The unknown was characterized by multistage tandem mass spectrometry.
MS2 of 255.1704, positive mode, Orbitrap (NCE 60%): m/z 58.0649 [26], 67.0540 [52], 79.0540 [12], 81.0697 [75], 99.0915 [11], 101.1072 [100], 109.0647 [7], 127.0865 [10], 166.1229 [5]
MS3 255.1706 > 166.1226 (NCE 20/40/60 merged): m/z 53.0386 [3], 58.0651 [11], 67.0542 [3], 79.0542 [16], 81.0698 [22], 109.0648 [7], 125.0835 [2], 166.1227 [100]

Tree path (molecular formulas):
C13H23N2O3+ -(C3H7NO2)-> C10H16NO+
Precursor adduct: [M+H]+. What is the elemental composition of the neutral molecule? C13H22N2O3. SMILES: C1CCC(CC(=O)N2CCN(C)CC2)(C(=O)O)C1.
